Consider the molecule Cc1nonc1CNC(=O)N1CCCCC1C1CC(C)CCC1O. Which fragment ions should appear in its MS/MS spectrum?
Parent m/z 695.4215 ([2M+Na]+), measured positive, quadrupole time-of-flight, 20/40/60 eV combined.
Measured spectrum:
# MZ,Height %
220.1676,29
302.1839,15
318.1785,3
359.2058,100
